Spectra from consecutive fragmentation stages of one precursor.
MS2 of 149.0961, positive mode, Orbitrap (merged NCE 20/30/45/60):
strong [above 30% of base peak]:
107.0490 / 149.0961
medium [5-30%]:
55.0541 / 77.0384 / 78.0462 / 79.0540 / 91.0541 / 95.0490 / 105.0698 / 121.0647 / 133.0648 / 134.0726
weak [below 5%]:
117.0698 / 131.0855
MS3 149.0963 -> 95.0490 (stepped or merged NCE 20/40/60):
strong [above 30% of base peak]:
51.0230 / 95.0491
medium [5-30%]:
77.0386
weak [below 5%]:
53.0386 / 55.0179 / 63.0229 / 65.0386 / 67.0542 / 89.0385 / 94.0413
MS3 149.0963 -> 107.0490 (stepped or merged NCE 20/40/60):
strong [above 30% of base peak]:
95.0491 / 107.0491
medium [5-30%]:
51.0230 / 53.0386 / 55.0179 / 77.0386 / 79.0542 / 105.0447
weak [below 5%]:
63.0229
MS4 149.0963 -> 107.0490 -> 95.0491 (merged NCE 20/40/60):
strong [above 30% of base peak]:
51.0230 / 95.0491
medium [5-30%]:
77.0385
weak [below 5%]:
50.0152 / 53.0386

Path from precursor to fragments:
C10H13O+ -(C4H6)-> C6H7O+
C10H13O+ -(C3H6)-> C7H7O+ -(C)-> C6H7O+
Question: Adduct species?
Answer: [M+H]+
Question: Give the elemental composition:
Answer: C10H12O
Question: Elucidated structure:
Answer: CC(C)c1cccc(=O)cc1
Question: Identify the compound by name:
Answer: Nezukone
